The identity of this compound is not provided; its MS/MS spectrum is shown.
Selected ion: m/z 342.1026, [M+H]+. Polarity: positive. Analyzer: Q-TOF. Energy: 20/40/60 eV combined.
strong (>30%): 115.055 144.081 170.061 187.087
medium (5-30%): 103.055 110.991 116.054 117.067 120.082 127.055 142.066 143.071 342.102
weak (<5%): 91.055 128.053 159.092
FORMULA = C16H15N5O2S
SMILES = c1cc(C(=O)NC(C)c2ccc(-n3cc(C(N)=O)nn3)cc2)cs1
NAME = 1-(4-{1-[(thiophen-3-yl)formamido]ethyl}phenyl)-1H-1,2,3-triazole-4-carboxamide
